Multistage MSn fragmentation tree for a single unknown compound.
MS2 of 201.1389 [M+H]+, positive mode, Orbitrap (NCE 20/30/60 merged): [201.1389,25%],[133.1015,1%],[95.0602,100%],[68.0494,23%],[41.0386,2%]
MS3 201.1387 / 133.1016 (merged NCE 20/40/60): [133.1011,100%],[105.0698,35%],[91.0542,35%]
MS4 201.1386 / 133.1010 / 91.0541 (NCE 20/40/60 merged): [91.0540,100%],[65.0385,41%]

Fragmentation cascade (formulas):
C13H17N2+, minus C3H4N2 gives C10H13+, minus C3H6 gives C7H7+
1. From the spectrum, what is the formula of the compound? C13H16N2
2. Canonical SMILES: Cc1cccc(C(C)c2cnc[nH]2)c1C
